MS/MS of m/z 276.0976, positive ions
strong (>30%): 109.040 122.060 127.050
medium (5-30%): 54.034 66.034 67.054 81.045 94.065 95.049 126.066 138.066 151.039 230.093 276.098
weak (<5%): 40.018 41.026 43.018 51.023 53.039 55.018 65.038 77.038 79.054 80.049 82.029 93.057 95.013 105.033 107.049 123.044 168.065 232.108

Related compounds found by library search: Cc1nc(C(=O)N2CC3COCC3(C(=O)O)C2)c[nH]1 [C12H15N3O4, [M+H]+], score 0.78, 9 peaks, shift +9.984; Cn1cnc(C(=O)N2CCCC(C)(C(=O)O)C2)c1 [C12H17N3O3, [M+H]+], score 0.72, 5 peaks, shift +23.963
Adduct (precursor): [M+H]+
Formula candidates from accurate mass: C11H15F2N3OS (-0.2 ppm), C13H13N3O4 (-1.0 ppm), C8H14ClN7O2 (+2.1 ppm), C7H19Cl2N5O2 (-4.6 ppm); 11 CHNOPSFCl formulas within 5 ppm
Elemental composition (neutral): C13H13N3O4
Putative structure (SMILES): Cc1ncc(C(=O)N2CCc3occc3C2C(=O)O)[nH]1
Instrument: Orbitrap ID-X, MSn scans merged into one pseudo-MS2
Collision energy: NCE 20/30/40/60 merged
